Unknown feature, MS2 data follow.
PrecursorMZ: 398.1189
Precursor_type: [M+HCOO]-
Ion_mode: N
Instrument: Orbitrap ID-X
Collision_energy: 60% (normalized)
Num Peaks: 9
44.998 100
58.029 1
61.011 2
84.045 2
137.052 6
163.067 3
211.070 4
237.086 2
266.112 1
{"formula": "C16H20FN3O3S", "smiles": "CC(=O)NCC1CN(c2ccc(N3CCSCC3)c(F)c2)C(=O)O1", "name": "Sutezolid"}
